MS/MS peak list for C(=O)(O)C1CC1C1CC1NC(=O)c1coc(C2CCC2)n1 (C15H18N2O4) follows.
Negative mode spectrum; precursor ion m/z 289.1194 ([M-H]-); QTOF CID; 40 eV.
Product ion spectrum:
- DOMINANT [> 30 %]: 94.0293 [C5H4NO-] 122.0605 [C7H8NO-] 136.0312 137.0343 [C6H5N2O2-] 161.0353 [C8H5N2O2-] 189.0676
- INTERMEDIATE [5–30 %]: 92.0525 108.0326 [C5H4N2O-] 121.0381 130.0649 136.0266 [C6H4N2O2-] 217.0946 [C12H13N2O2-]
